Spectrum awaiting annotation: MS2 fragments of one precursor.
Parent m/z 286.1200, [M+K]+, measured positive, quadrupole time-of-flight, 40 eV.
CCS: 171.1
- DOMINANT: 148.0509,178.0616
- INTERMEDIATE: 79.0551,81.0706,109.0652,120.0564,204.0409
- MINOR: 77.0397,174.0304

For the [M+K]+ case the neutral comes to 286.1200 - 38.9632 = 247.1568 Da.
Of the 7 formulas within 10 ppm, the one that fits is C15H21NO2 (-1.6 ppm, RDBE 6).
Breaking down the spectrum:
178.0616 C8H13KNO+, loss of C7H8O
174.0304 C8H9KNO+, loss of C7H12O
148.0509 C7H11KN+, loss of C8H10O2
109.0652 C7H9O+, loss of C8H12KNO
81.0706 C6H9+, loss of C9H12KNO2
79.0551 C6H7+, loss of C9H14KNO2
Fragments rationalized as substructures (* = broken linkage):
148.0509 *CN1CCCC(*)(C)C1
79.0551 *c1ccccc1
Identified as CC1(c2ccccc2)CCCN(CCC(=O)O)C1 (molecular formula C15H21NO2).
Isomers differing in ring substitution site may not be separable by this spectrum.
